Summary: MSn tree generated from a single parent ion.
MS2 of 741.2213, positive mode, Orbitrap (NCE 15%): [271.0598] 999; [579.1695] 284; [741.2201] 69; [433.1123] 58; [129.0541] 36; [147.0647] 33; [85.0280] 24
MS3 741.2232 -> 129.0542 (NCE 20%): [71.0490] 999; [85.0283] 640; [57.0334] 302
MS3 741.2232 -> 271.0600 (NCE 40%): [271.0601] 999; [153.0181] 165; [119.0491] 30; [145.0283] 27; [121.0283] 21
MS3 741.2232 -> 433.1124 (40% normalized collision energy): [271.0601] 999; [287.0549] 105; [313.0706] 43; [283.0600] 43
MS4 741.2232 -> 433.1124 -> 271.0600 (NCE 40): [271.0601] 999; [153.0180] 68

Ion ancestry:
C33H41O19+ -(C27H32O16)-> C6H9O3+
C33H41O19+ -(C18H30O14)-> C15H11O5+
C33H41O19+ -(C12H20O9)-> C21H21O10+ -(C6H10O5)-> C15H11O5+
Q: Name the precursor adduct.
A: [M+H]+
Q: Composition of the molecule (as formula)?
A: C33H40O19
Q: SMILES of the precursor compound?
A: CC1OC(OC2C(Oc3cc(O)c4c(=O)cc(-c5ccc(O)cc5)oc4c3)OC(COC3OC(CO)C(O)C(O)C3O)C(O)C2O)C(O)C(O)C1O
